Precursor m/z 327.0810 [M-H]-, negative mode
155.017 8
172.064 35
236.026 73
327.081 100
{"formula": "C17H16N2O3S", "smiles": "Cc1ccc(-c2noc(CS(=O)(=O)Cc3ccccc3)n2)cc1", "instrument": "Bruker timsTOF Pro 2", "collision_energy": "20 eV", "ccs": "179.8"}
